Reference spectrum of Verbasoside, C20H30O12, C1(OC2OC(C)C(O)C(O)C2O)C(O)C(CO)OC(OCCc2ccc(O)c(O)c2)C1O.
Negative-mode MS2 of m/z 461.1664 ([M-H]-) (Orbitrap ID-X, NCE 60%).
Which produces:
113.0237:100 85.0288:58 135.0444:53 71.0132:50 59.0132:45 95.0131:28 89.0237:12 101.0237:10 153.0548:5 57.0340:5 123.0445:4 73.0288:3
